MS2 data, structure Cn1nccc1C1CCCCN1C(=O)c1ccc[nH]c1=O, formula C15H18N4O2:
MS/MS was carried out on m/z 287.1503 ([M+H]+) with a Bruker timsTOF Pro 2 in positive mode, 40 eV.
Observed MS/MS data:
m/z: 83.0608,94.0292,94.0655,95.0609,97.0766,108.0811,121.0765,122.0240,133.0766,134.0838,149.1077,166.1341
Int.: 48,214,30,216,25,33,86,1000,37,31,344,50
ann: C4H7N2+,C5H4NO+,C6H8N+,C5H7N2+,C5H9N2+,C7H10N+,C7H9N2+,C6H4NO2+,C8H9N2+,C8H10N2+,C9H13N2+,C9H16N3+
Collision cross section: 172.2
